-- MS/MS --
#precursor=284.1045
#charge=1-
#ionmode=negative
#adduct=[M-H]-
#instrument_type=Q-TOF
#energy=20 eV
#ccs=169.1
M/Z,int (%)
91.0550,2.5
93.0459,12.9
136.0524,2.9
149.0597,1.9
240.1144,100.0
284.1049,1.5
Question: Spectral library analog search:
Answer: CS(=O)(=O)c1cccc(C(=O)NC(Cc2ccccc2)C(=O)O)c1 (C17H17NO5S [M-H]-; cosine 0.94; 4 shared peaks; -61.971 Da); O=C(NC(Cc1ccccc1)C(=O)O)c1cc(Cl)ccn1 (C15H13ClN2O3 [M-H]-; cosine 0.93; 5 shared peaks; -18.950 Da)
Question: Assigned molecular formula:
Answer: C15H15N3O3
Question: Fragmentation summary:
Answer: 240.1144 C14H14N3O-; 93.0459 C5H5N2-
Question: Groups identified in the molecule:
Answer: carboxylic acid; amide; benzene ring; pyrimidine
Question: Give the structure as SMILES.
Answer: N(C(=O)c1ccnc(C)n1)C(Cc1ccccc1)C(=O)O
